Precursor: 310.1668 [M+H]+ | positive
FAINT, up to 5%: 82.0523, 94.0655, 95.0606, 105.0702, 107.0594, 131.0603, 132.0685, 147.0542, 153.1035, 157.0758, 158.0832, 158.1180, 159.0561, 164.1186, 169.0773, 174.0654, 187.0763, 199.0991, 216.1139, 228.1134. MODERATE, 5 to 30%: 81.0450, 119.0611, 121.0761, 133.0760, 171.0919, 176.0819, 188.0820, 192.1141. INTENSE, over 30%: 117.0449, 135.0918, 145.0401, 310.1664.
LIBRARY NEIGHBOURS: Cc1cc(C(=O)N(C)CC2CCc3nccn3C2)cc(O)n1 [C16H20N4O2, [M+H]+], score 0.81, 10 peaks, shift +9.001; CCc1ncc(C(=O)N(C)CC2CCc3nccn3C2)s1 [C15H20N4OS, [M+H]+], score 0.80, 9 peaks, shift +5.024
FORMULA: C17H19N5O
PRECURSOR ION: C17H20N5O+
SMILES: CN(CC1CCc2nccn2C1)C(=O)c1cccc2nccn12
INSTRUMENT: Bruker timsTOF Pro 2
COLLISION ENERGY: 40 eV
CCS: 174.5
